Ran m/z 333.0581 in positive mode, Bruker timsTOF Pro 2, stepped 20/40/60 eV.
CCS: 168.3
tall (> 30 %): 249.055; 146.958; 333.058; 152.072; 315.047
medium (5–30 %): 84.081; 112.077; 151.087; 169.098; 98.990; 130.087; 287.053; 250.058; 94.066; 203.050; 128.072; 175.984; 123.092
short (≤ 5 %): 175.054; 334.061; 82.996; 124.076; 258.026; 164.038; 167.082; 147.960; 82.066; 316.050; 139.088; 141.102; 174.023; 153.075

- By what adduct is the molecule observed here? [M+H]+
- Formula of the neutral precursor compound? C12H16N2O5S2
- Which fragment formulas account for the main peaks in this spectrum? 315.047 C12H15N2O4S2+; 249.055 C8H13N2O5S+; 152.072 C8H10NO2+; 146.958 C4H3O2S2+; 84.081 C5H10N+
- Name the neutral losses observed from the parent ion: H2O (water) to 315.047
- Characteristic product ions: 84.081 = tetrahydropyridinium (piperidine type)
- Detected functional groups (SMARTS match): carboxylic acid, amide, sulfonamide, piperidine, thiophene
- Propose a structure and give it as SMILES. O=C(O)C1CCCN(C(=O)CNS(=O)(=O)c2cccs2)C1
